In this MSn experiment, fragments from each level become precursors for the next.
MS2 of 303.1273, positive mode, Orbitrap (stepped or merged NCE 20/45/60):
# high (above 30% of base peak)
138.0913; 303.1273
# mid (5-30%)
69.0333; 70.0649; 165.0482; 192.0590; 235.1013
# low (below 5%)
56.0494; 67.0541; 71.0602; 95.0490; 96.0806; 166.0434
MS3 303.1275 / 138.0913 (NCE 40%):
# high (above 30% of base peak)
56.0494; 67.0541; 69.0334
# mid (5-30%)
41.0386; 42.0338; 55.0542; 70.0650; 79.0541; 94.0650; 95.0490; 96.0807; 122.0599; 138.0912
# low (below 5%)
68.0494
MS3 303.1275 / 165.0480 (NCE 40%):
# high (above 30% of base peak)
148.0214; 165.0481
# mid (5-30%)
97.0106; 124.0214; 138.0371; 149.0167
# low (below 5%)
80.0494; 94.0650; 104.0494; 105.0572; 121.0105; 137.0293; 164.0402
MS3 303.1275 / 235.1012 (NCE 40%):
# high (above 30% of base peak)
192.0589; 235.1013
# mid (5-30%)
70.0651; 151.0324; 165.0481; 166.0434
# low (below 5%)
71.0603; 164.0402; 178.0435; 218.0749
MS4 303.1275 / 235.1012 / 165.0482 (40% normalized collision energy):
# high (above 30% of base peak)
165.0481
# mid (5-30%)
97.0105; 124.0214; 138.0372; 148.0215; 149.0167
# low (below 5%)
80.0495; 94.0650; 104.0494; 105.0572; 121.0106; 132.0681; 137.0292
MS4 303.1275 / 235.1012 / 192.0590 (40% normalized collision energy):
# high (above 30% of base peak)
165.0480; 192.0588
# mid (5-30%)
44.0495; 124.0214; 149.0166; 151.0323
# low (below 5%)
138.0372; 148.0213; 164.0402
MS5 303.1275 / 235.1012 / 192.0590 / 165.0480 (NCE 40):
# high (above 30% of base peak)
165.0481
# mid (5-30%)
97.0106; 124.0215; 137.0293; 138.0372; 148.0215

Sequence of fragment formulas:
C15H19N4OS+, minus C7H7N3S gives C8H12NO+
C15H19N4OS+, minus C4H4O gives C11H15N4S+, minus C2H5N gives C9H10N3S+, minus CHN gives C8H9N2S+
Question: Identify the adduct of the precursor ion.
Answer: [M+H]+
Question: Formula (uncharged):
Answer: C15H18N4OS
Question: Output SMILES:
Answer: Cc1csc2c(N3CCN(C(=O)C4CC4)CC3)ncnc12
